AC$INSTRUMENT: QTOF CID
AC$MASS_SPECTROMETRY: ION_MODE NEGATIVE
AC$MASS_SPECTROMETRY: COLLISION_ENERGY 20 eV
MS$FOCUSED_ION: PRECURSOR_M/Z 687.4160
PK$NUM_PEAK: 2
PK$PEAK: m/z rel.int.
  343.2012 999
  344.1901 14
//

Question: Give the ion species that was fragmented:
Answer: [2M-H]-
Question: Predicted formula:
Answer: C20H28N2O3
Question: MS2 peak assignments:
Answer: 343.2012 C20H27N2O3-
